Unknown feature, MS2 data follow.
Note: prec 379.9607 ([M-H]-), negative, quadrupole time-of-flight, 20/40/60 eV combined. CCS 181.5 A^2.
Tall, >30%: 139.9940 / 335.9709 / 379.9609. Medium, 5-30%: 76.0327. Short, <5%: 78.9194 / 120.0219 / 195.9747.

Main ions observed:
335.9709 C14H11BrNO2S-; 139.9940 C6H4O2S-; 78.9194 Br-; 76.0327 C6H4-
m/z 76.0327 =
C6H4-
Which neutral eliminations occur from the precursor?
CO2 (carbon dioxide) to 335.9709
Fingerprint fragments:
78.9194 = bromide
Formula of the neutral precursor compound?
C15H12BrNO4S
What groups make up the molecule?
carboxylic acid, aniline nitrogen, sulfonamide, benzene ring, aryl bromide
Putative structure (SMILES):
c1(S(=O)(=O)N2CCc3cc(Br)ccc32)ccc(C(=O)O)cc1
